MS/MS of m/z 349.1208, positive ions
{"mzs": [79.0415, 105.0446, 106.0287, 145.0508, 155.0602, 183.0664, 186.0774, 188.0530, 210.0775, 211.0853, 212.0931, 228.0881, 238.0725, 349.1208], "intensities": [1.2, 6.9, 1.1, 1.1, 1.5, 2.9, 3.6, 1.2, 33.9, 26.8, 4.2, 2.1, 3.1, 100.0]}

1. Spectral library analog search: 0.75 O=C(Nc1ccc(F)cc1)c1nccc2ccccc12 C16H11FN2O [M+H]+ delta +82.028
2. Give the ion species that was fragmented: [M+H]+
3. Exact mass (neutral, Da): 348.1135
4. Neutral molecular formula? C18H13FN6O
5. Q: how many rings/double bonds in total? 15
6. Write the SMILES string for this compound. Cc1c(C(=O)Nc2ccc(F)cc2)cnc2nc(-c3cccnc3)nn12
7. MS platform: Orbitrap ID-X
8. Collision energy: stepped or merged NCE 20/60
